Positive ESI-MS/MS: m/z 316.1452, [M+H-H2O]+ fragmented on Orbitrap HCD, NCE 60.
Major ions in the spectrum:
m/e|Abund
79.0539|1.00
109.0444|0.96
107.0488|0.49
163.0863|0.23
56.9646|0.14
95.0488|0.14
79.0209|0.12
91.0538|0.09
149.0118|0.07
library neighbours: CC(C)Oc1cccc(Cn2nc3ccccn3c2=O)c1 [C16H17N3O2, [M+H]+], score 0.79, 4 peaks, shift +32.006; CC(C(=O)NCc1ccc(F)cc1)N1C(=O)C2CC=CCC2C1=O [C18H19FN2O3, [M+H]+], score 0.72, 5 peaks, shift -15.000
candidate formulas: C17H20FN3O3 (-1.1 ppm), C12H20F5N3O2 (+2.8 ppm), C10H26ClFN5O2P (-3.5 ppm), C12H23N5O4S (+4.2 ppm); 25 CHNOPSFCl formulas within 5 ppm
formula: C17H20FN3O3
fragments: 163.0863 C9H11N2O+; 109.0444 C7H6F+; 95.0488 C6H7O+; 91.0538 C7H7+; 79.0539 C6H7+
diagnostic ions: 109.0444 = fluorobenzyl, 91.0538 = benzyl/tropylium
smiles: C1(O)CC(c2nc(C)no2)CC1CNC(=O)Cc1ccc(F)cc1
